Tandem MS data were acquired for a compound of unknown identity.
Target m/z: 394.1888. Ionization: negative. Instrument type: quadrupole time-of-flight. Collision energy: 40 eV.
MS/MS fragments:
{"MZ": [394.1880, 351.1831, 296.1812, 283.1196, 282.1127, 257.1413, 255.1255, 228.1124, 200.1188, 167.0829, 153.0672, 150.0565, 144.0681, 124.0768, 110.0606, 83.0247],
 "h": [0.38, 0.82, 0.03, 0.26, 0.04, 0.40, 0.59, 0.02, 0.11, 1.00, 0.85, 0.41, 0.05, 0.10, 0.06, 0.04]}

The [M-H]- assignment implies a neutral mass of 394.1888 + 1.0073 = 395.1961 Da.
For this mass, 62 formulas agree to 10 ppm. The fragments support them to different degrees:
C21H25N5O3 +0.9 ppm, 100%
C13H29N7O5S +2.5 ppm, 100%
C16H26ClN9O +3.0 ppm, 100%
C15H26N9O2P +3.5 ppm, 100%
C12H30N9O2PS -5.1 ppm, 100%
Coverage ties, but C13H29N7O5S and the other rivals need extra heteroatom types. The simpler C21H25N5O3 is right (+0.9 ppm; RDBE 12).
Diagnostic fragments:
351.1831 C20H23N4O2-, loss of isocyanic acid (CHNO)
283.1196 C15H15N4O2-, loss of C6H9NO
257.1413 C14H17N4O-, loss of C7H7NO2
255.1255 C14H15N4O-, loss of C7H9NO2
167.0829 C8H11N2O2-, loss of C13H13N3O
153.0672 C7H9N2O2-, loss of C14H15N3O
150.0565 C8H8NO2-, loss of C13H16N4O
Suggested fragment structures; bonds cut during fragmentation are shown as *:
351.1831 *N(CC(=O)Nc1c(C)nn(-c2ccc(C)cc2)c1C)C(=O)C1(*)CCCC1
257.1413 *N(*)CC(=O)Nc1c(C)nn(-c2ccc(C)cc2)c1C
255.1255 *N(*)CC(=O)Nc1c(C)nn(-c2ccc(C)cc2)c1C
167.0829 *CN1C(=O)NC2(CCCC2)C1=O
These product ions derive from Cc1ccc(-n2nc(C)c(NC(=O)CN3C(=O)NC4(CCCC4)C3=O)c2C)cc1, molecular formula C21H25N5O3.
